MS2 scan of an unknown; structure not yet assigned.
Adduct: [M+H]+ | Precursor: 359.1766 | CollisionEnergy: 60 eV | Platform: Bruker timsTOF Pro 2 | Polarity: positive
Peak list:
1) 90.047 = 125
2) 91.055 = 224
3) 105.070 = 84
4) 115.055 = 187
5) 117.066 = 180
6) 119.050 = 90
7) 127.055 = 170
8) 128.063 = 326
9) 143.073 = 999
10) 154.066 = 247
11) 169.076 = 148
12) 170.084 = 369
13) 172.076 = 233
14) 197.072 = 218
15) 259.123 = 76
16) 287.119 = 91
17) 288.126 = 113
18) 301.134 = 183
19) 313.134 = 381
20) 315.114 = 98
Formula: C23H22N2O2
Smiles: O=C(Nc1cccc(-c2ccncc2)c1)c1cccc(C2CCCOC2)c1
Name: 3-(oxan-3-yl)-N-[3-(pyridin-4-yl)phenyl]benzamide
